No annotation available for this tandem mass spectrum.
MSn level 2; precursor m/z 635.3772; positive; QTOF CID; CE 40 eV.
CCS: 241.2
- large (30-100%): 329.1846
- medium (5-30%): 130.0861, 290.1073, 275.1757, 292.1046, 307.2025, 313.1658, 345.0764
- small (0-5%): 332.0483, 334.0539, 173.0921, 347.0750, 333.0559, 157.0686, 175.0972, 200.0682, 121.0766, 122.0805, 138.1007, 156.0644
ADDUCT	[2M+Na]+
FORMULA	C17H26N2O3
SMILES	C(=O)(NCc1ccccc1COC)N1CC(C)OC(C)(C)C1
